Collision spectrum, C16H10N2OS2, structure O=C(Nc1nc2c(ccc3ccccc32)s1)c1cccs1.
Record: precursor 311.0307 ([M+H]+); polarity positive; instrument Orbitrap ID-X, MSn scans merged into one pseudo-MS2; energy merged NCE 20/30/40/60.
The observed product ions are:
abundant (above 30% of base peak): 311.0306, 110.9897 | less abundant (5-30%): 293.0202, 140.0493, 82.9949 | low abundance (below 5%): 184.0216
